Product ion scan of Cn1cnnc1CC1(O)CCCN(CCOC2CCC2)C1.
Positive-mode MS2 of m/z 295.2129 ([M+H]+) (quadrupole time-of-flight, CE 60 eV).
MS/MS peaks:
strong (>30%): 96.082 [C6H10N+] 98.072 [C4H8N3+] 98.097 [C6H12N+] 108.081 [C7H10N+] 122.097 [C8H12N+] 126.092 [C7H12NO+] 166.123 [C10H16NO+]
medium (5-30%): 79.055 [C6H7+] 80.050 [C5H6N+] 82.066 [C5H8N+] 94.065 [C6H8N+] 95.074 [C6H9N+] 98.061 [C5H8NO+] 109.089 [C7H11N+] 112.076 [C6H10NO+] 123.104 [C8H13N+] 124.077 [C7H10NO+] 140.108 [C8H14NO+] 144.103 [C7H14NO2+] 194.155 [C12H20NO+]
